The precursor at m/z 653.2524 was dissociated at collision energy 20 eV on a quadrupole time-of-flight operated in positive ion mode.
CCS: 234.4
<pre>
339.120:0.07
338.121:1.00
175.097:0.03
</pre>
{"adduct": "[2M+Na]+", "formula": "C13H16F3N5O", "precursor_ion": "C26H32F6N10NaO2+", "name": "3-methyl-N-[2,2,2-trifluoro-1-(1,3,5-trimethyl-1H-pyrazol-4-yl)ethyl]-1H-pyrazole-5-carboxamide", "smiles": "Cc1cc(C(=O)NC(c2c(C)nn(C)c2C)C(F)(F)F)[nH]n1"}
